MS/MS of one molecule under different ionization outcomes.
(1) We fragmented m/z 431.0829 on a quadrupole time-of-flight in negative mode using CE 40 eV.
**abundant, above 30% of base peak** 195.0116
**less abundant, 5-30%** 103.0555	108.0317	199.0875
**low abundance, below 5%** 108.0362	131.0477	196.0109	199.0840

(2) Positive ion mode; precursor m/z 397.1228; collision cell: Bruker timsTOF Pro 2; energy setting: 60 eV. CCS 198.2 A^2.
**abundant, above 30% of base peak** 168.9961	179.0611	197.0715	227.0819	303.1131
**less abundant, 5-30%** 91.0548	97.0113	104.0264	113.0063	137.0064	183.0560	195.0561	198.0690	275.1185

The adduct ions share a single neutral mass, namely 396.1135 from 431.0829 as [M+Cl]-, 396.1155 from 397.1228 as [M+H]+.
Best-fit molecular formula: C21H20N2O4S. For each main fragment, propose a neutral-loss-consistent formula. from the [M+H]+ precursor, 303.1131 C19H15N2O2+; 227.0819 C13H11N2O2+; 197.0715 C12H9N2O+; 179.0611 C12H7N2+; 168.9961 C7H5O3S+. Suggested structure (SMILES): c1nc(Oc2ccc(C)cc2)ccc1NC(=O)c1ccccc1S(=O)(=O)CC.
